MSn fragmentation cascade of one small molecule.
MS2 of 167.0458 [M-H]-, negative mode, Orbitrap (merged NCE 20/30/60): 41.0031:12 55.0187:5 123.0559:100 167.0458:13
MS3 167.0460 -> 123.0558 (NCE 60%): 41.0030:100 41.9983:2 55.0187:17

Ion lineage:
C7H7N2O3- -(CO2)-> C6H7N2O-
FORMULA	C7H8N2O3
SMILES	Cc1n[nH]c(=O)c(C(=O)O)c1C
